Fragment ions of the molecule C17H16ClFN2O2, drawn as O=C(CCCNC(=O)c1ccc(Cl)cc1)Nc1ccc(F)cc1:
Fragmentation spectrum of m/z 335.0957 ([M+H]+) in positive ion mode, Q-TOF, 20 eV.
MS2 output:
138.9950|999
179.0984|65
180.0825|65
224.0477|96
335.0958|40
Collision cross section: 183.3
